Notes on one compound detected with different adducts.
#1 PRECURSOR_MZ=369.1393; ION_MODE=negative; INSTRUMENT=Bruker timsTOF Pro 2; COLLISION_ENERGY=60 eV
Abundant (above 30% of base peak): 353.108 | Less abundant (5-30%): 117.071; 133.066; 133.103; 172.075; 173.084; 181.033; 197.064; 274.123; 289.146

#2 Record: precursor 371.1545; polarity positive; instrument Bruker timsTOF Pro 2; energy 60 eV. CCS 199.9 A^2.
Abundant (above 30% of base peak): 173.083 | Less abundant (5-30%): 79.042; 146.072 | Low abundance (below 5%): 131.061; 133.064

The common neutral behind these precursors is 370.1466 from 369.1393 as [M-H]-, 370.1472 from 371.1545 as [M+H]+.
1. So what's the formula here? C19H22N4O2S
2. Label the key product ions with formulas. from the [M+H]+ precursor, 173.083 C9H9N4+, 146.072 C8H8N3+, 79.042 C5H5N+
3. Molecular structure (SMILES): c1(S(=O)(=O)Nc2cc(-c3ccncc3)nn2C)ccc(C(C)(C)C)cc1
